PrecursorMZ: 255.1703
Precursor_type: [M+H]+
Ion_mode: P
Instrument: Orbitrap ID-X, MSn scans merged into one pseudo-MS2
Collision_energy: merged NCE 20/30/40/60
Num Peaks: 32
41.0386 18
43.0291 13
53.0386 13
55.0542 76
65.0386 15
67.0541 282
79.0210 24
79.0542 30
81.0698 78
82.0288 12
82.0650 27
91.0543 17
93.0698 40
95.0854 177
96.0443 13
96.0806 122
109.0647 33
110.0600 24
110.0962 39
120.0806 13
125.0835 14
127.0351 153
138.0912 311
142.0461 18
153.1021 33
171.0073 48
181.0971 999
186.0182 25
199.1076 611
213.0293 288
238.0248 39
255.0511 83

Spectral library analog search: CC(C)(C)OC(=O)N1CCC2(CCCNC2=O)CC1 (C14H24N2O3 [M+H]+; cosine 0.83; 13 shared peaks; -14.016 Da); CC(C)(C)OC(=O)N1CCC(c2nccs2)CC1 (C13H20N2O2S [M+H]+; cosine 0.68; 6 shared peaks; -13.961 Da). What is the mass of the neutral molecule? 254.1630. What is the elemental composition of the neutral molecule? C13H22N2O3. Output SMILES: CC(C)(C)OC(=O)N1CCC2(CCNC2=O)CC1. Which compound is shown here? tert-butyl 1-oxo-2,8-diazaspiro[4.5]decane-8-carboxylate.
